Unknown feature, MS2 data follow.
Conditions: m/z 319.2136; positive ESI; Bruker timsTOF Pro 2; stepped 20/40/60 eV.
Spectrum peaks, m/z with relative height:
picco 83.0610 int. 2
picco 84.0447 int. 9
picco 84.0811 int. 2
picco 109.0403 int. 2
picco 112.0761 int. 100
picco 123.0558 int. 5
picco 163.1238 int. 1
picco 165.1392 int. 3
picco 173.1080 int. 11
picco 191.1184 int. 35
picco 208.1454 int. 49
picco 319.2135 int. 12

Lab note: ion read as [M+H]+, so M = 319.2136 - 1.0073 = 318.2063 Da.
Searched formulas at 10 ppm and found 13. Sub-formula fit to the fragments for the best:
C14H27FN4O3 -1.2 ppm, 53%
C17H26N4O2 +2.3 ppm, 100%
C15H31N2O3P -2.8 ppm, 53%
C10H23FN10O +7.2 ppm, 100%
Parsimony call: C17H26N4O2 (+2.3 ppm, RDBE 7) beats C10H23FN10O, which covers the fragments equally but needs more heteroatom kinds.
MS2 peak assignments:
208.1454 C11H18N3O+, loss of C6H9NO
191.1184 C11H15N2O+, loss of C6H12N2O
173.1080 C11H13N2+, loss of C6H14N2O2
165.1392 C10H17N2+, loss of C7H10N2O2
123.0558 C6H7N2O+, loss of C11H20N2O
112.0761 C6H10NO+, loss of C11H17N3O
84.0447 C4H6NO+, loss of C13H21N3O
Which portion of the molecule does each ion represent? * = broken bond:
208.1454 *NC(=O)c1cn(C)nc1C1CCCCC1
191.1184 *C(=O)c1cn(C)nc1C1CCCCC1
165.1392 *c1cn(C)nc1C1CCCCC1
112.0761 *C1CC(=O)N(CC)C1
Identified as CCN1CC(NC(=O)c2cn(C)nc2C2CCCCC2)CC1=O (molecular formula C17H26N4O2).
